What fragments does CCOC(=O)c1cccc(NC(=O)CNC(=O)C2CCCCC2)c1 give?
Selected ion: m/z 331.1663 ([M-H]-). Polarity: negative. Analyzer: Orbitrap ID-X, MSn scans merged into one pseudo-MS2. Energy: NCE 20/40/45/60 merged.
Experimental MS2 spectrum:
+ (0-5%): 41.9983 [CNO-] / 73.0407 [C2H5N2O-] / 90.0349 [C6H4N-] / 122.0975 [C8H12N-] / 136.0402 [C7H6NO2-] / 138.0922 [C8H12NO-] / 193.0616 [C9H9N2O3-]
++ (5-30%): 92.0505 [C6H6N-] / 149.0718 [C8H9N2O-]
+++ (30-100%): 91.0428 [C6H5N-] / 135.0324 [C7H5NO2-] / 164.0714 [C9H10NO2-] / 166.0871 [C9H12NO2-] / 221.0929 [C11H13N2O3-] / 331.1673 [C18H23N2O4-]
